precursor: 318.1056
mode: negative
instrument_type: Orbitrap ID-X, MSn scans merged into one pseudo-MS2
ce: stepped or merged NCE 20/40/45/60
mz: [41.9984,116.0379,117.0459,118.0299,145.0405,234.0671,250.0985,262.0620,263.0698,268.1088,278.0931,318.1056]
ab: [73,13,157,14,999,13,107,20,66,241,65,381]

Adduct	[M-H]-
Formula	C16H15F2N3O2
Fragments	278.0931 C16H12N3O2-, 268.1088 C15H14N3O2-, 263.0698 C15H9N3O2-, 250.0985 C15H12N3O-, 145.0405 C8H5N2O-, 117.0459 C7H5N2-, 41.9984 CNO-
Groups	amide, pyridine, piperidine
Smiles	[nH]1c(C(=O)N2CCC3(CC2)CC3(F)F)cc2ccncc2c1=O
Name	3-{1,1-difluoro-6-azaspiro[2.5]octane-6-carbonyl}-2,7-naphthyridin-1-ol
